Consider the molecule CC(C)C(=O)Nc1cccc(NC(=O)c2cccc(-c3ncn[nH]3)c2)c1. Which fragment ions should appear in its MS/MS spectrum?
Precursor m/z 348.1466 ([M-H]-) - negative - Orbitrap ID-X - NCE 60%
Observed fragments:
strong (>30%): 133.040 144.056 203.082
medium (5-30%): 143.048 278.104
